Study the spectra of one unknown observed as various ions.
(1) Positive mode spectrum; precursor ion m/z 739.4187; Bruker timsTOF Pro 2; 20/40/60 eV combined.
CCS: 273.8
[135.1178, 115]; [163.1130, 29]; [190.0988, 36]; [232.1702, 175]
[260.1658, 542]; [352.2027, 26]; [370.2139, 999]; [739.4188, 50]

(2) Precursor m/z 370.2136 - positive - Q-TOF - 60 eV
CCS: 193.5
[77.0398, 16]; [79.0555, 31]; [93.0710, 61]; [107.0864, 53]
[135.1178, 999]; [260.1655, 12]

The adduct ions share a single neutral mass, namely 369.2057 from 739.4187 as [2M+H]+; 369.2063 from 370.2136 as [M+H]+.
Composition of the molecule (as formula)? C21H27N3O3. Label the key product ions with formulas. from the [2M+H]+ precursor, 370.2139 C21H28N3O3+; 260.1658 C16H22NO2+; 232.1702 C15H22NO+; 190.0988 C10H12N3O+; 135.1178 C10H15+. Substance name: 1-(adamantane-1-carbonyl)-N-(4-hydroxypyridin-3-yl)pyrrolidine-2-carboxamide. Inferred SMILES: O=C(Nc1cnccc1O)C1CCCN1C(=O)C12CC3CC(CC(C3)C1)C2.
